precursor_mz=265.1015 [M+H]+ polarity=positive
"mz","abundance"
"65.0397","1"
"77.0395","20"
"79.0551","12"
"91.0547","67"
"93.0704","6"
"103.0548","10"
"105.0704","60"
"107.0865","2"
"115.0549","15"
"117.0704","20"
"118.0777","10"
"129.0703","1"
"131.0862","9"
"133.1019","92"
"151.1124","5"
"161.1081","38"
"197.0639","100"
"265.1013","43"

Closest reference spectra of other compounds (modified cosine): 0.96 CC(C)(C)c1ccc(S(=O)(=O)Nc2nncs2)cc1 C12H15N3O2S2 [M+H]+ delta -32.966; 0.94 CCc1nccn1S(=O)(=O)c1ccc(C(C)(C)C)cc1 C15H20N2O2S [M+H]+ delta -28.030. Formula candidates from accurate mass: C10H17FN2O3S (-0.6 ppm), C13H16N2O2S (+3.7 ppm), C10H14F2N2O4 (+7.8 ppm), C8H16F4N2OS (+8.6 ppm); 24 CHNOPSFCl formulas within 10 ppm. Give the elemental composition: C13H16N2O2S. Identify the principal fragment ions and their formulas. 197.0639 C10H13O2S+, 133.1019 C10H13+, 77.0395 C6H5+. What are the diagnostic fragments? 77.0395 = phenyl. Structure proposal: CC(C)(C)c1ccc(S(=O)(=O)n2ccnc2)cc1. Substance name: 1-(4-tert-butylbenzenesulfonyl)-1H-imidazole. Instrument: Bruker timsTOF Pro 2. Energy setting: stepped 20/40/60 eV. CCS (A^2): 164.1.
